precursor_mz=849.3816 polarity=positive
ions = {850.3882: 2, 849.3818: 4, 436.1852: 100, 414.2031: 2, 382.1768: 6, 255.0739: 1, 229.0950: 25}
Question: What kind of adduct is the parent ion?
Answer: [2M+Na]+
Question: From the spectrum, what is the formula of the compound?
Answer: C22H27N3O5
Question: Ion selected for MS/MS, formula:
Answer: C44H54N6NaO10+
Question: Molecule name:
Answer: methyl 5-{[4-methoxy-3-(2-oxopyrrolidin-1-yl)phenyl]carbamoyl}-2-methyl-4-propyl-1H-pyrrole-3-carboxylate
Question: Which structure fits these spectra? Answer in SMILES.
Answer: CCCc1c(C(=O)Nc2ccc(OC)c(N3CCCC3=O)c2)[nH]c(C)c1C(=O)OC
Question: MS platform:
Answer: Bruker timsTOF Pro 2
Question: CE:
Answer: 20/40/60 eV combined
Question: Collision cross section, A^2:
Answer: 286.3
